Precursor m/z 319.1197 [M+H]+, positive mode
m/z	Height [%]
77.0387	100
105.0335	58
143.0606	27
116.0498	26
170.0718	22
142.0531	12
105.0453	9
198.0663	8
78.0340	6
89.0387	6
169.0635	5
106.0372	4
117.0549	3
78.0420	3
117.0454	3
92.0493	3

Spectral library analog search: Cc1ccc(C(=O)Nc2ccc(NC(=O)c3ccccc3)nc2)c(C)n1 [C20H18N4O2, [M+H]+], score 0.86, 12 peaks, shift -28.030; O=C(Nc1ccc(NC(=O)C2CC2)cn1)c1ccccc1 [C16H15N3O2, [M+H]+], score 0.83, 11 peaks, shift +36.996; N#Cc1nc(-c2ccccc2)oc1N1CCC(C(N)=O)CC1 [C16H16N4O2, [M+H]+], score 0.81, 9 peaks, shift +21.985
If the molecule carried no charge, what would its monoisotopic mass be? 318.1117
Which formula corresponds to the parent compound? C18H14N4O2
Fragmentation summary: 198.0663 C11H8N3O+; 170.0718 C10H8N3+; 105.0453 C6H5N2+; 105.0335 C7H5O+; 89.0387 C7H5+; 78.0340 C5H4N+; 77.0387 C6H5+
Proposed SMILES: O=C(Nc1ccc(NC(=O)c2ccccc2)nc1)c1cccnc1
MS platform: Bruker timsTOF Pro 2
CE: 60 eV
